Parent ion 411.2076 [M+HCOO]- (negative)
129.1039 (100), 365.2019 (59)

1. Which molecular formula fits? C18H30N4O2S
2. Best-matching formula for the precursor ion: C19H31N4O4S-
3. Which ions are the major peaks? 365.2019 C18H29N4O2S-; 129.1039 C6H13N2O-
4. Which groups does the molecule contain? amide, tertiary amine, urea, piperidine, thiophene
5. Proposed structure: C(c1cccs1)N1CCCC(CNC(=O)N(CC)CC(=O)NCC)C1
6. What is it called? N-ethyl-2-{ethyl[({1-[(thiophen-2-yl)methyl]piperidin-3-yl}methyl)carbamoyl]amino}acetamide
7. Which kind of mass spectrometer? Bruker timsTOF Pro 2
8. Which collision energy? 20/40/60 eV combined
9. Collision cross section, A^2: 201.2
